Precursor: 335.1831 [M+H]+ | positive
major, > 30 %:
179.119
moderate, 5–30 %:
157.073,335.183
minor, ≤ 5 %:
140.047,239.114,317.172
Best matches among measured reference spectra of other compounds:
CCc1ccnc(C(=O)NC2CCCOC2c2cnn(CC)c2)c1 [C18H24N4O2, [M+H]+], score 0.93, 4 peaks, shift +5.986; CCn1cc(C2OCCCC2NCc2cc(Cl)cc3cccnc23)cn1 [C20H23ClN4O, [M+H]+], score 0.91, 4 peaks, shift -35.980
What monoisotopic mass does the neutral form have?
334.1753
Empirical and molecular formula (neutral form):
C15H22N6O3
What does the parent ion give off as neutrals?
H2O (water) to 317.172
Library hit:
N-[(2R,3S)-2-(1-ethyl-1H-pyrazol-4-yl)oxan-3-yl]-2-(4-methyl-5-oxo-4,5-dihydro-1H-1,2,4-triazol-1-yl)acetamide
Give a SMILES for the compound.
CCn1cc(C2OCCCC2NC(=O)Cn2ncn(C)c2=O)cn1
Instrument:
Bruker timsTOF Pro 2
CE:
20 eV
Collision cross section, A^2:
170.8
